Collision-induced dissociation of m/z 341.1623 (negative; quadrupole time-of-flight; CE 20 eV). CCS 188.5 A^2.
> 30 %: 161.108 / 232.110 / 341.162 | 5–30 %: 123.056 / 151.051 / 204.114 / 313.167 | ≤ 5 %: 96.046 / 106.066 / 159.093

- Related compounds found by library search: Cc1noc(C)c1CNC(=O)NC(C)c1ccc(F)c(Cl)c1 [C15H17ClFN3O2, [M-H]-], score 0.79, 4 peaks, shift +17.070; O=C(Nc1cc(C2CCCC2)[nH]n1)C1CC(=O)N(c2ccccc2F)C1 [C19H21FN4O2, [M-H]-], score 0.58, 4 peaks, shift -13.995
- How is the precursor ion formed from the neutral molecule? [M-H]-
- So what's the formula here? C18H22N4O3
- Annotation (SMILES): Cc1noc(C)c1CNC(=O)C(=O)N1CCN(c2ccccc2)CC1
- State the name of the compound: N-[(3,5-dimethyl-1,2-oxazol-4-yl)methyl]-2-oxo-2-(4-phenylpiperazin-1-yl)acetamide
